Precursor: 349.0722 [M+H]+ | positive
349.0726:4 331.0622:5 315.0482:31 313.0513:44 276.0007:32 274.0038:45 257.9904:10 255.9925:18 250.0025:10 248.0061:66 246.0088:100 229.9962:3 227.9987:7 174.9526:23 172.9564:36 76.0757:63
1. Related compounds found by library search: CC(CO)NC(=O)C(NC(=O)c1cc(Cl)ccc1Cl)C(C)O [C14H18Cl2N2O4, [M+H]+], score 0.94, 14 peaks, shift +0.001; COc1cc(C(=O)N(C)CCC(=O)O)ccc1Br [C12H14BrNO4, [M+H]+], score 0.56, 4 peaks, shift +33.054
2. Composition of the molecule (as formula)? C14H18Cl2N2O4
3. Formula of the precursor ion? C14H19Cl2N2O4+
4. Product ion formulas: 274.0038 C11H10Cl2NO3+, 246.0088 C10H10Cl2NO2+, 76.0757 C3H10NO+
5. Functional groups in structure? amide; alcohol; benzene ring; aryl chloride
6. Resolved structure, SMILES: CC(O)CNC(=O)C(NC(=O)c1cc(Cl)ccc1Cl)C(C)O
7. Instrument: Bruker timsTOF Pro 2
8. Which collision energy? 20 eV
9. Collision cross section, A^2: 178.8
